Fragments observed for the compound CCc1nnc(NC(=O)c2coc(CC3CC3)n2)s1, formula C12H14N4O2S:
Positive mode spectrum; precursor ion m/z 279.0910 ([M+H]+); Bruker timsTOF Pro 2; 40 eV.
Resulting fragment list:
Peak m/z	RA	label
77.0398	22
82.0299	67	C4H4NO+
83.0377	43
87.0019	28	C2H3N2S+
93.0581	40	C6H7N+
94.0663	168	C6H8N+
95.0506	23
100.9814	27
113.0178	92	C4H5N2S+
122.0610	254	C7H8NO+
124.0765	85	C7H10NO+
130.0441	144	C4H8N3S+
131.0278	25
142.0071	35	C4H4N3OS+
150.0558	999	C8H8NO2+
156.0234	761	C5H6N3OS+
168.0659	25
197.0501	154	C7H9N4OS+
279.0920	29	C12H15N4O2S+
Collision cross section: 166.4
